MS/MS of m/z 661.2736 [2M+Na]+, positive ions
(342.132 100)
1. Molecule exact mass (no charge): 319.1420
2. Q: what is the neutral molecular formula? C17H21NO5
3. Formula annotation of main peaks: 342.132 C17H21NNaO5+
4. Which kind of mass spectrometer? Bruker timsTOF Pro 2
5. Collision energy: 20/40/60 eV combined
6. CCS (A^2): 233.9
